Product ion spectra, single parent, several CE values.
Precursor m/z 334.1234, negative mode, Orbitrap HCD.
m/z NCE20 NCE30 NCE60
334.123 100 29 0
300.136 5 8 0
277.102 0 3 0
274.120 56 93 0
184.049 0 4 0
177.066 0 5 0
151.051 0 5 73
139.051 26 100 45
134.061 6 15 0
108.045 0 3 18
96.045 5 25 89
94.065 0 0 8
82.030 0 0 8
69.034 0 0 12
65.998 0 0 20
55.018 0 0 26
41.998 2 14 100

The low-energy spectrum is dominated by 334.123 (C16H20N3O3S-), the high-energy spectrum by 41.998 (CNO-).
- How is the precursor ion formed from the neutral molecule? [M-H]-
- Molecular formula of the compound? C16H21N3O3S
- What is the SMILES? Cc1noc(C)c1C(=O)NCC(c1ccoc1)N1CCSCC1
